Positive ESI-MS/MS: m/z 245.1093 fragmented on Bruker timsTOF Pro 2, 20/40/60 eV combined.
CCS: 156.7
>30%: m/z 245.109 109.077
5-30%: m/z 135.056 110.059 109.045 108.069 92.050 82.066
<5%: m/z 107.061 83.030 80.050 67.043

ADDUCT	[M+H]+
NEUTRAL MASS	244.1012
FORMULA	C14H13FN2O
PRECURSOR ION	C14H14FN2O+
SMILES	Cc1ccncc1NC(=O)Cc1ccc(F)cc1
NAME	2-(4-fluorophenyl)-N-(4-methylpyridin-3-yl)acetamide
